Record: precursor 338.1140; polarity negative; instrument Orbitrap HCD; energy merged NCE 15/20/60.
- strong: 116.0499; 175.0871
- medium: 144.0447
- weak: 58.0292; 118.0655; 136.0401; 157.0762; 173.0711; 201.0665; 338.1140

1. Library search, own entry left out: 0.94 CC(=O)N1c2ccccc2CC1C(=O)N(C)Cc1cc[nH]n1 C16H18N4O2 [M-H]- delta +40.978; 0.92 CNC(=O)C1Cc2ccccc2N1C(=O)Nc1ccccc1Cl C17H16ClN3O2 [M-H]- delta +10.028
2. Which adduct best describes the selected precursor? [M-H]-
3. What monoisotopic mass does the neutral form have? 339.1219
4. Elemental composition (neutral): C18H17N3O4
5. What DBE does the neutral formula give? 12
6. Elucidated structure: CNC(=O)C1Cc2ccccc2N1C(=O)Nc1ccc2c(c1)OCO2
